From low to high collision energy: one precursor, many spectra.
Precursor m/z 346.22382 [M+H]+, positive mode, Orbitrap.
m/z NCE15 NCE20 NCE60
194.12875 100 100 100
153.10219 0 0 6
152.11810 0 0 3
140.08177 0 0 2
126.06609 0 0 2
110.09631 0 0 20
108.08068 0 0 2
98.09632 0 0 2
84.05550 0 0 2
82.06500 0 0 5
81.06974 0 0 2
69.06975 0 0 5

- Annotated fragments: 194.12875 C10H16N3O+, 110.09631 C7H12N+
- Elemental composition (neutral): C18H27N5O2
- Deduced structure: Cc1nc(CN2CCC(COc3ccc(C(C)(C)C)nn3)CC2)no1
